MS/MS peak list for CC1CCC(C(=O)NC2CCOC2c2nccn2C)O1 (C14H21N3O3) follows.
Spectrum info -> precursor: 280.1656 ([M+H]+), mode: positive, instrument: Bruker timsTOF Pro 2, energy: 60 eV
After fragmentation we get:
strong (>30%): 67.054 [C5H7+] 83.060 [C4H7N2+] 85.064 [C5H9O+] 95.060 [C5H7N2+] 97.076 [C5H9N2+] 107.060 [C6H7N2+] 109.040 [C5H5N2O+] 109.076 [C6H9N2+] 121.076 [C7H9N2+] 123.092 [C7H11N2+] 150.103 [C8H12N3+]
medium (5-30%): 81.044 [C4H5N2+] 82.052 [C4H6N2+] 96.068 [C5H8N2+] 123.055 [C6H7N2O+] 133.076 [C8H9N2+] 135.079 [C9H11O+] 138.103 [C7H12N3+] 148.088 [C8H10N3+] 151.087 [C8H11N2O+]
Collision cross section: 163.7
